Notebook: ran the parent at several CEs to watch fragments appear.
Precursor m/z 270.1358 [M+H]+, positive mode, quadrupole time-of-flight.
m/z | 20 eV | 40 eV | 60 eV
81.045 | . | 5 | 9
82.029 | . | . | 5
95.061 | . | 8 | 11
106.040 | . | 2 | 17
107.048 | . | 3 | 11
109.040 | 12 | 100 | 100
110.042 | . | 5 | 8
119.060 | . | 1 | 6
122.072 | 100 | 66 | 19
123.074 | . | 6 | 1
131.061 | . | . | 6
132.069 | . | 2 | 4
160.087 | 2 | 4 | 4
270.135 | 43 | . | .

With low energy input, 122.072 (C6H8N3+) is the prominent product ion; with high energy input, 109.040 (C5H5N2O+) is.
1. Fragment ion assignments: 122.072 C6H8N3+, 109.040 C5H5N2O+, 106.040 C5H4N3+
2. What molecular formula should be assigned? C14H15N5O
3. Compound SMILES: c1cnn(C)c1C(=O)N(C)c1nc2ccccc2n1C
